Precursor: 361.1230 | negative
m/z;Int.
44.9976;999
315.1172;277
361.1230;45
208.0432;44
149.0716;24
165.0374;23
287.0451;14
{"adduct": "[M+HCOO]-", "formula": "C17H20N2O2S", "neutral_losses": "CH2O2 (formic acid from the adduct) to 315.1172", "smiles": "CSc1ccc(C(O)CNC(=O)NCc2ccccc2)cc1", "instrument": "Orbitrap ID-X", "collision_energy": "15% (normalized)"}
